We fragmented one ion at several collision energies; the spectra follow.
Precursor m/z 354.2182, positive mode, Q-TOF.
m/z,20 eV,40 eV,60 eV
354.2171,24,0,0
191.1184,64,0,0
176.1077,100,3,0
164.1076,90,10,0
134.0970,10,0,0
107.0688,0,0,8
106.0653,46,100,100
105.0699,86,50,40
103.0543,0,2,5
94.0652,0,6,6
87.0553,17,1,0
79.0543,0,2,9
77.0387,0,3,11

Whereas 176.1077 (C11H14NO+) is the most intense fragment under gentle conditions, 106.0653 (C7H8N+) prevails under harsh ones.
adduct	[M+H]+
fragments	191.1184 C11H15N2O+; 176.1077 C11H14NO+; 164.1076 C10H14NO+; 134.0970 C9H12N+; 106.0653 C7H8N+; 105.0699 C8H9+; 87.0553 C3H7N2O+; 77.0387 C6H5+
formula	C21H27N3O2
smiles	CC(C)C(=O)Nc1ccc(CNC(=O)N(C)C(C)c2ccccc2)cc1
